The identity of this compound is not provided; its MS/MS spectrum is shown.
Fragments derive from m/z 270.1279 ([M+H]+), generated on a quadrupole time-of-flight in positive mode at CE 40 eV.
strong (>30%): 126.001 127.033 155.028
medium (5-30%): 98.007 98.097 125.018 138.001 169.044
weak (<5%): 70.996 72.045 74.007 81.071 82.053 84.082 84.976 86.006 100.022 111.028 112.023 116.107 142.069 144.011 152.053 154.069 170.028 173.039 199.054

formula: C12H19N3O2S
rdbe: 5
smiles: CC1(C)CN(C(=O)c2csc(CCN)n2)CCO1
